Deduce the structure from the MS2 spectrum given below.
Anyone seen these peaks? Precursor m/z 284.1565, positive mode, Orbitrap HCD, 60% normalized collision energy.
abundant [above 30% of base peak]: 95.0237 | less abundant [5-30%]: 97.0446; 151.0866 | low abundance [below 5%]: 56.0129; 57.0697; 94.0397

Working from [M+H]+: M = 284.1565 - 1.0073 = 283.1492 Da.
Filtering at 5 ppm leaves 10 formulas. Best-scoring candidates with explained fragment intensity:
C14H19F2N3O -1.4 ppm, 100%
C17H18FN3 +2.6 ppm, 11%
C16H23ClFN -3.8 ppm, 10%
C7H16F3N9 +4.1 ppm, 10%
C9H17N9O2 -4.6 ppm, 93%
Annotation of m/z 97.0446 as C6H6F+ requires C14H19F2N3O; C9H17N9O2 cannot supply it.
C14H19F2N3O was retained as the molecular formula: -1.4 ppm, RDBE 6, best fragment agreement.
Given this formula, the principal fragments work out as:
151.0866 C8H11N2O+, loss of C6H9F2N
97.0446 C6H6F+, loss of C8H14FN3O
95.0237 C4H3N2O+, loss of C10H17F2N
57.0697 C4H9+, loss of C10H11F2N3O; butyl cation
Structural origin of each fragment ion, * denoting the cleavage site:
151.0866 *C(=O)c1cnn(CC(C)C)c1
95.0237 *C(=O)c1cnn(*)c1
57.0697 *CC(C)C
Confirmed: CC(C)Cn1cc(C(=O)N2CC3(C2)CC(F)(F)C3)cn1 (C14H19F2N3O).
